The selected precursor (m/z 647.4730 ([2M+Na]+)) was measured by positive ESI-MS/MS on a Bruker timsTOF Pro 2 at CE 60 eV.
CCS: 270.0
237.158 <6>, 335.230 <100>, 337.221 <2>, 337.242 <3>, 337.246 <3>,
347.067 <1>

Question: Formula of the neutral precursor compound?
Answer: C17H32N2O3
Question: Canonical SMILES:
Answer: COCCN1C(C)CN(C(=O)CC2(O)CCCCC2)CC1C
Question: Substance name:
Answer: 2-(1-hydroxycyclohexyl)-1-[4-(2-methoxyethyl)-3,5-dimethylpiperazin-1-yl]ethan-1-one
